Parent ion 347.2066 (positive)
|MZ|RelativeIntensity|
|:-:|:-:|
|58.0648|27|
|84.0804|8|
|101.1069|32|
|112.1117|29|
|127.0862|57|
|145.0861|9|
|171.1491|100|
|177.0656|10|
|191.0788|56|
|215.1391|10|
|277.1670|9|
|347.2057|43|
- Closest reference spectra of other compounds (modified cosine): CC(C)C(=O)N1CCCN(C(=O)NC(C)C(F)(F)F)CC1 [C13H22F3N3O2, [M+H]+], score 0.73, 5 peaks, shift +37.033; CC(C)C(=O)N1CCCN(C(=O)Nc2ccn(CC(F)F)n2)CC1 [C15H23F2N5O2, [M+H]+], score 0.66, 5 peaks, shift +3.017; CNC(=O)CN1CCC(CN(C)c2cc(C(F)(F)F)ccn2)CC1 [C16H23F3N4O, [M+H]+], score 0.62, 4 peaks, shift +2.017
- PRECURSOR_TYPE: [M+H]+
- Formula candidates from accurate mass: C17H30O7 (+0.5 ppm), C16H28F2N4S (-2.7 ppm), C18H26N4O3 (-3.4 ppm); 17 CHNOPSFCl formulas within 5 ppm
- What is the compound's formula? C18H26N4O3
- Formula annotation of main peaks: 171.1491 C9H19N2O+, 127.0862 C6H11N2O+, 101.1069 C5H13N2+
- Predicted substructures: amide, urea, benzene ring
- SMILES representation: CC(=O)Nc1cccc(NC(=O)N2CCCN(C(=O)C(C)C)CC2)c1
- Which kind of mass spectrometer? Orbitrap ID-X
- Energy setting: merged NCE 20/30/45/60
